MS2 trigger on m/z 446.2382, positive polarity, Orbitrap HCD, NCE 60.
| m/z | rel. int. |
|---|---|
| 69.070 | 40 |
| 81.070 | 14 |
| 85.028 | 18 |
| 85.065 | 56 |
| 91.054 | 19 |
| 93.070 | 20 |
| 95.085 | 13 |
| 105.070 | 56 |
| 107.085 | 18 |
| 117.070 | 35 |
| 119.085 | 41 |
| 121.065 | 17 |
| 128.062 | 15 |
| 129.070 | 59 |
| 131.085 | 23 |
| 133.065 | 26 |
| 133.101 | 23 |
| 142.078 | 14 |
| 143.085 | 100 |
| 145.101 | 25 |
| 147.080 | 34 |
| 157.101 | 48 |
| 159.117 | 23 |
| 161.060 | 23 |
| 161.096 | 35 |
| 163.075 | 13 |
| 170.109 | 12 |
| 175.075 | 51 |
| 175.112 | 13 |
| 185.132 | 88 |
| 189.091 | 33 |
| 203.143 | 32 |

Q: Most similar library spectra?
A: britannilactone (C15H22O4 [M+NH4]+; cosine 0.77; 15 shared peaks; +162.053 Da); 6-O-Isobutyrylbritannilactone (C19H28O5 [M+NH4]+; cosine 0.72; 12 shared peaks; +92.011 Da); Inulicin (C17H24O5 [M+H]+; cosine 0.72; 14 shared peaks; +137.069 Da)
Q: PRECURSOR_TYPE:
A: [M+NH4]+
Q: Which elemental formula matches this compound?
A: C21H32O9
Q: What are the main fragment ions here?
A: 185.132 C14H17+; 143.085 C11H11+; 129.070 C10H9+; 105.070 C8H9+; 85.065 C5H9O+
Q: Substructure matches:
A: lactone, alcohol, glycoside
Q: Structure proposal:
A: C=C1C(=O)OC2CC(C)=C(C(C)CCCOC3OC(CO)C(O)C(O)C3O)C(O)C12
